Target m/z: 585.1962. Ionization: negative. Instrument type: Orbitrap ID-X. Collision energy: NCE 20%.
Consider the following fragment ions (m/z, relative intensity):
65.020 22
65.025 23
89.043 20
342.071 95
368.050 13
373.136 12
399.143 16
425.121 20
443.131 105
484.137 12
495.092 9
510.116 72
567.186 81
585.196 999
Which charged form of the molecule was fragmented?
[M-H]-
Formulas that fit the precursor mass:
C23H39FN2O10S2 (+0.8 ppm), C17H32FN10O10P (+1.7 ppm), C26H35F5O7S (+1.9 ppm), C34H35ClN2O3S (-3.8 ppm), C32H40Cl2N2S2 (+4.2 ppm); 352 CHNOPSFCl formulas within 5 ppm
Give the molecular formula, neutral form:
C34H35ClN2O3S
So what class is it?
Quinolines and derivatives
Compound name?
Quiflapon
Structure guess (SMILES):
c1cc2ccccc2nc1COc1ccc2c(c1)c(SC(C)(C)C)c(CC(C)(C)C(=O)O)n2Cc1ccc(Cl)cc1
